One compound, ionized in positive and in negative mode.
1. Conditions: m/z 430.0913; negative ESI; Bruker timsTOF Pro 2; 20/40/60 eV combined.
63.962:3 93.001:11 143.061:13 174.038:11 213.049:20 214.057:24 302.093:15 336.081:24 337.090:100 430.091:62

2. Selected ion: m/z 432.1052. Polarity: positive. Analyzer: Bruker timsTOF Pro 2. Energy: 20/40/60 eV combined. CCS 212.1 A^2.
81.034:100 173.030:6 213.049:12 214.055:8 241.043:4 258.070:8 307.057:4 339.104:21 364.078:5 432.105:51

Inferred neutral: 431.0986 from 430.0913 as [M-H]-; 431.0979 from 432.1052 as [M+H]+
FORMULA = C20H21N3O4S2
FRAGMENTS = from the [M-H]- precursor, 336.081 C18H14N3O2S-; 213.049 C12H9N2S-; 174.038 C10H8NS-; 93.001 C2H5O2S-
SMILES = c1(-c2csc(CC(=O)NCc3ccco3)n2)ccc2c(c1)CCN2S(=O)(=O)CC
